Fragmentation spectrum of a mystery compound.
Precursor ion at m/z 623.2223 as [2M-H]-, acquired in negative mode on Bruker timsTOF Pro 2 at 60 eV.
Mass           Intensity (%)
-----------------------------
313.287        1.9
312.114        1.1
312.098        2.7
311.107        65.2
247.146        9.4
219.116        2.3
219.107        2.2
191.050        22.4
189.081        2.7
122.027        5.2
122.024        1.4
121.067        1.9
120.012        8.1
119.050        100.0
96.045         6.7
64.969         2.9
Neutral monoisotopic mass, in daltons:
312.1144
Identify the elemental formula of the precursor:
C28H39N4O8S2-
Fragmentation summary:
311.107 C14H19N2O4S-, 191.050 C6H11N2O3S-, 119.050 C8H7O-
So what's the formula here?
C14H20N2O4S
Equivalents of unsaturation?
6
Detected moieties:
amide; phenol; sulfonamide; benzene ring
What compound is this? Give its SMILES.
CC(c1cccc(O)c1)N(C)C(=O)CN1CCCS1(=O)=O
Give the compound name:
2-(1,1-dioxo-1lambda6,2-thiazolidin-2-yl)-N-[1-(3-hydroxyphenyl)ethyl]-N-methylacetamide
